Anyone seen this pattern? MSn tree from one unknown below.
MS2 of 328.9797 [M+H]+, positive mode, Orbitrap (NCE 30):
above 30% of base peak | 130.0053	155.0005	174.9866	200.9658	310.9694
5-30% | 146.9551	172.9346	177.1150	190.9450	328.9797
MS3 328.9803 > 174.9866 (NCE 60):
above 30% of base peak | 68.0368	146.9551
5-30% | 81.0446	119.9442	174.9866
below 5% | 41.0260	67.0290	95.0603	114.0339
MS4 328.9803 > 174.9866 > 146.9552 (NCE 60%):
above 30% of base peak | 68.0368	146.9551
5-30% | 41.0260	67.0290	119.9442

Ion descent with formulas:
C11H11BrClN4O+ -(C6H3ClN2O)-> C5H8BrN2+ -(C2H4)-> C3H4BrN2+
formula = C11H10BrClN4O
smiles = c1(Cl)ccc(NC(=O)c2c(Br)cnn2CC)nc1
